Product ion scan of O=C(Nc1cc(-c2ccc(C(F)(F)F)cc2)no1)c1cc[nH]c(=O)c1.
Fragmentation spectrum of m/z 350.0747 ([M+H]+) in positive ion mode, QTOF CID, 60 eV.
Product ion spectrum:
184.037 27
147.020 35
145.027 34
121.040 100
119.025 34
103.029 32
94.029 38
78.034 35
CCS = 188.8
